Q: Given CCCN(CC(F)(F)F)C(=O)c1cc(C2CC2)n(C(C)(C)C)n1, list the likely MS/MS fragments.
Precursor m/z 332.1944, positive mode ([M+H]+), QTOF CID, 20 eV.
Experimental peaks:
135.056[60] | 191.118[9] | 276.133[100] | 332.195[3]
Collision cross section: 177.6
